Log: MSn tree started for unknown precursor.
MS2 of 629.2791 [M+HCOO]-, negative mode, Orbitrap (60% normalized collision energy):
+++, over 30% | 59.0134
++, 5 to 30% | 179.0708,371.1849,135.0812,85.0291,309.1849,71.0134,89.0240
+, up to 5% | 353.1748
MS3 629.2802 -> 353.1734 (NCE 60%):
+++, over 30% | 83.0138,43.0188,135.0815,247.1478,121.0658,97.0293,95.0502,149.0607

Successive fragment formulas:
C30H45O14- -(C8H20O10)-> C22H25O4-
formula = C29H44O12
class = Steroid lactones
name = ouabain
smiles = CC1OC(OC2CC(O)C3(CO)C4C(O)CC5(C)C(C6=CC(=O)OC6)CCC5(O)C4CCC3(O)C2)C(O)C(O)C1O
reported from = Strophanthus kombe, Strophanthus gratus and 2 more
